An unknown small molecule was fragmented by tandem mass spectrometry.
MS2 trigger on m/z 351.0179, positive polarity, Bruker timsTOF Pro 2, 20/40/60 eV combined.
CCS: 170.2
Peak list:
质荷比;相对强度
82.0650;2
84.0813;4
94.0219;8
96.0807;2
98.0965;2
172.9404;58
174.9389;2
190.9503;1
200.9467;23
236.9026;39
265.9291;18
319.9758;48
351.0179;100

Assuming [M+H]+, subtracting the adduct gives 351.0179 - 1.0073 = 350.0106 Da for the neutral.
Elemental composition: C12H16BrFN2O2S, +1.8 ppm, RDBE 5.
Which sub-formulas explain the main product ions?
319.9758 C11H12BrFNO2S+, loss of methylamine (CH5N)
265.9291 C7H6BrFNO2S+, loss of C5H11N
236.9026 C6H3BrFO2S+, loss of C6H14N2
172.9404 C6H3BrF+, loss of C6H14N2O2S
94.0219 C6H3F+, loss of C6H14BrN2O2S
84.0813 C5H10N+, loss of C7H7BrFNO2S
In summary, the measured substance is CNCC1CCCN1S(=O)(=O)c1ccc(F)c(Br)c1, of composition C12H16BrFN2O2S.
Some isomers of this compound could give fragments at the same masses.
